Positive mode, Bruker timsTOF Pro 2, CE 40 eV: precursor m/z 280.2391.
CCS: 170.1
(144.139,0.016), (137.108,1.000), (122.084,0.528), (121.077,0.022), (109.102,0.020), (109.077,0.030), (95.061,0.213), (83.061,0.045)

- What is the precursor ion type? [M+H]+
- Candidate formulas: C13H30FN3O2 (-1.4 ppm), C16H29N3O (+2.7 ppm), C9H26FN9 (+8.2 ppm)
- What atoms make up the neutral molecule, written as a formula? C16H29N3O
- Molecular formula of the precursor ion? C16H30N3O+
- Proposed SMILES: CC(C)C1OCCC1CNCc1c[nH]nc1C(C)(C)C
